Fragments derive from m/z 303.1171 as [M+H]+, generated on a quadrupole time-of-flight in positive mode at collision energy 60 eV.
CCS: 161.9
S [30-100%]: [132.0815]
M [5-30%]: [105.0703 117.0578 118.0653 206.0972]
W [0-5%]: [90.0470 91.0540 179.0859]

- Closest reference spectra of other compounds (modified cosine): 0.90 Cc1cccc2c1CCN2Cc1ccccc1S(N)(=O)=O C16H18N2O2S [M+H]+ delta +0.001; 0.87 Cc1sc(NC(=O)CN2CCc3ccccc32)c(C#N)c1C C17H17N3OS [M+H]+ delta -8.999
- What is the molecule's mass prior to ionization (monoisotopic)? 302.1089
- Candidate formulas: C11H21F2O5P (+1.2 ppm), C16H18N2O2S (+3.1 ppm), C11H19ClN6S (+5.9 ppm), C9H18F3N4O2P (-7.0 ppm); 48 CHNOPSFCl formulas within 10 ppm
- Proposed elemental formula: C16H18N2O2S
- Fragment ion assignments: 206.0972 C15H12N+; 132.0815 C9H10N+; 118.0653 C8H8N+; 117.0578 C8H7N+; 105.0703 C8H9+
- From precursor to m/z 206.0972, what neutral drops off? CH7NO2S
- Elucidated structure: Cc1cccc2c1N(Cc1ccccc1S(N)(=O)=O)CC2
